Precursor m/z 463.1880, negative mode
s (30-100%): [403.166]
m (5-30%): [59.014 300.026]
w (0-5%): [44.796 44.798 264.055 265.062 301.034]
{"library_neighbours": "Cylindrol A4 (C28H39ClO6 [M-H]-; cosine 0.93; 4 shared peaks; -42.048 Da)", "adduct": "[M-H]-", "candidate_formulas": "C14H31F2N6O7P (-1.5 ppm), C25H33ClO6 (-2.8 ppm), C19H37Cl2F2N2O2P (+3.2 ppm); 124 CHNOPSFCl formulas within 5 ppm", "formula": "C25H33ClO6", "fragments": "403.166 C23H28ClO4-, 265.062 C14H14ClO3-, 59.014 C2H3O2-", "neutral_losses": "C2H4O2 (acetic acid) to 403.166", "diagnostic_ions": "59.014 = acetate or sugar cross-ring ion", "class": "Carbonyl compounds", "smiles": "CC(=O)OC(CC1(C)C(C)CCC(=O)C1C)C(C)=CCc1c(O)c(Cl)c(C)c(C=O)c1O", "instrument": "Orbitrap ID-X", "collision_energy": "NCE 30"}
